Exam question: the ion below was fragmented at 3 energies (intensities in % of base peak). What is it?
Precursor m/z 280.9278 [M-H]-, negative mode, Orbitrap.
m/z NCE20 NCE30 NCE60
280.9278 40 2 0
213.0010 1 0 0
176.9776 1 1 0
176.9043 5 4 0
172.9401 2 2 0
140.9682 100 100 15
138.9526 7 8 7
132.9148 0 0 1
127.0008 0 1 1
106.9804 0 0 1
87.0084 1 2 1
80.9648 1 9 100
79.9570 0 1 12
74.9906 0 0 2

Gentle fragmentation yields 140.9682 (C2H5O3S2-) as the main ion, while stronger fragmentation makes 80.9648 (HO3S-) the main ion.
- Which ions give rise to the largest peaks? 140.9682 C2H5O3S2-; 80.9648 HO3S-; 79.9570 O3S-
- Molecular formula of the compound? C4H10O6S4
- Best-matching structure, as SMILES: O=S(=O)(O)CCSSCCS(=O)(=O)O
